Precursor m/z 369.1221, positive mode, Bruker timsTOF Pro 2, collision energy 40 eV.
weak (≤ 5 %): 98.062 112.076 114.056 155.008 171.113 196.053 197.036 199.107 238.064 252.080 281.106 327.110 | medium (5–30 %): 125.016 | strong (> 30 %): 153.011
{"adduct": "[M+H]+", "formula": "C17H21ClN2O5", "fragments": "153.011 C8H6ClO+; 125.016 C7H6Cl+; 114.056 C5H8NO2+", "groups": "carboxylic acid, amide, benzene ring, morpholine, aryl chloride", "smiles": "CC(=O)N(CC(=O)O)CC1CN(C(=O)c2ccc(Cl)c(C)c2)CCO1"}
